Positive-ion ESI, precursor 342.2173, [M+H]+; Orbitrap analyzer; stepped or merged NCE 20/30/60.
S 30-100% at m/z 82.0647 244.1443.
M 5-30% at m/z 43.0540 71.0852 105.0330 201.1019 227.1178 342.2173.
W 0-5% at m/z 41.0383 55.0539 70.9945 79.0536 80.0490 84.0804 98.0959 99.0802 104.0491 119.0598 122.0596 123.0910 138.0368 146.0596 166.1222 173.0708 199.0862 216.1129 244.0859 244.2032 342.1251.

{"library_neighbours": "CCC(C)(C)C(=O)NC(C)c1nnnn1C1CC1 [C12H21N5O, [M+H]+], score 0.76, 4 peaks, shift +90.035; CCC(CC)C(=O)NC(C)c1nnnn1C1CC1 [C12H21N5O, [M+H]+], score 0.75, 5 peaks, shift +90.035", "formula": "C20H27N3O2", "fragments": "244.1443 C14H18N3O+, 105.0330 C7H5O+, 82.0647 C5H8N+, 71.0852 C5H11+, 43.0540 C3H7+", "smiles": "CCC(CC)C(=O)N1CCC(Cc2nnc(-c3ccccc3)o2)CC1"}
